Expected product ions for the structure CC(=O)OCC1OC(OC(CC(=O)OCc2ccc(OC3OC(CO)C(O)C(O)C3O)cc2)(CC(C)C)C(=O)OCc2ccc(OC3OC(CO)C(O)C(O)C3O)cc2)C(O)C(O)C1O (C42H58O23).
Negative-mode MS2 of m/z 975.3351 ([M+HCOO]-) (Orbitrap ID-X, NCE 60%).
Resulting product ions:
strong (>30%): 127.076 153.055
medium (5-30%): 59.013 73.029 109.065 123.045 138.032 171.066
weak (<5%): 71.013 81.070 83.013 101.024 113.024
